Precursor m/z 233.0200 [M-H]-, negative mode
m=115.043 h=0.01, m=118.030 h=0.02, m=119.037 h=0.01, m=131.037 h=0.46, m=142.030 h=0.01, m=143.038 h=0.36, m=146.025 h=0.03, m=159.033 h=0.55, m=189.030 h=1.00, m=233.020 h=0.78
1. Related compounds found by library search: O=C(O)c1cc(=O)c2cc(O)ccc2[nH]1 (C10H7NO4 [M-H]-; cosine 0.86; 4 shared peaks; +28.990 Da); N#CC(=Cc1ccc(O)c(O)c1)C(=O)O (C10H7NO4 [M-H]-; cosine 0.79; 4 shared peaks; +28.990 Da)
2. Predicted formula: C10H6N2O5
3. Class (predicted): Quinoline carboxylic acids
4. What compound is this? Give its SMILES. O=C(O)c1c[nH]c2c([N+](=O)[O-])cccc2c1=O
5. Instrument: Orbitrap ID-X
6. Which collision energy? merged NCE 20/30/60
